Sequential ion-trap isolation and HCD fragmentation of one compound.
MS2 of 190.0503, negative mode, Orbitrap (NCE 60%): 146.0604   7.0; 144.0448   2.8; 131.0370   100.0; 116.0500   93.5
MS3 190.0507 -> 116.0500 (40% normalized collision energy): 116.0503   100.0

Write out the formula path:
C10H8NO3- -(C2H2O3)-> C8H6N-
1. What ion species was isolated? [M-H]-
2. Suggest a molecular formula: C10H9NO3
3. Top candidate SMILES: c1cccc2c1CC(=O)N2CC(=O)O
